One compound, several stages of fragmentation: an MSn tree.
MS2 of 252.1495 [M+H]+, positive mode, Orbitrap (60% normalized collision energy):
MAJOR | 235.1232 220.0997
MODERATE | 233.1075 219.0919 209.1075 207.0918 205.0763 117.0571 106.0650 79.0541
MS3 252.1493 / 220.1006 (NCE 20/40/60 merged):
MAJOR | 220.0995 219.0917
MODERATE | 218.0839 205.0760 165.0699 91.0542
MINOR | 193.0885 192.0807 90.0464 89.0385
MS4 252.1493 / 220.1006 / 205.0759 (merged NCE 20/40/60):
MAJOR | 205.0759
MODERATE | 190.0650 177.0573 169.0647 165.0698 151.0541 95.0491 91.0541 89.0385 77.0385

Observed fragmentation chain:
C16H18N3+, minus CH6N gives C15H12N2+, minus CH3 gives C14H9N2+
Q: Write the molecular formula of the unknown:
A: C16H17N3
Q: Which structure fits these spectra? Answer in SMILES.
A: Cc1cccc2nc(C(C)N)n(-c3ccccc3)c12
Q: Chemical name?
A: (R)-1-(7-METHYL-1-PHENYL-1H-BENZO[D]IMIDAZOL-2-YL)ETHANAMINE
